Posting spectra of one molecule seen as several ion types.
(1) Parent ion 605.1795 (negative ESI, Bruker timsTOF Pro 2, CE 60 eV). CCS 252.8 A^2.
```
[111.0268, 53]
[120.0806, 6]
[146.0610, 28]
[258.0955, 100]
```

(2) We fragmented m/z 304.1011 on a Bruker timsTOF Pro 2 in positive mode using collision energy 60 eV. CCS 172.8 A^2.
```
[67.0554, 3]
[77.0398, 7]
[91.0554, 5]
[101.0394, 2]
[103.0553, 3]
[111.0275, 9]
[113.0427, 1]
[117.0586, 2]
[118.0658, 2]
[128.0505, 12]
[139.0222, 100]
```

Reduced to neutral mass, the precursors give 303.0934 from 605.1795 as [2M-H]-; 303.0938 from 304.1011 as [M+H]+.
Formula: C16H17NO3S
Fragments: from the [M+H]+ precursor, 139.0222 C7H7OS+; 128.0505 C9H6N+; 111.0275 C6H7S+; 91.0554 C7H7+; 77.0398 C6H5+
Smiles: Cc1cc(C(=O)Nc2cccc(C(C)C(=O)O)c2)sc1C
